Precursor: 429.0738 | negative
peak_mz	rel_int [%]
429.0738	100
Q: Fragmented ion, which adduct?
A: [M-H]-
Q: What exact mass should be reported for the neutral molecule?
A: 430.0810
Q: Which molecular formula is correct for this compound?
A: C18H17F3N2O5S
Q: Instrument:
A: Orbitrap ID-X
Q: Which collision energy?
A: NCE 20
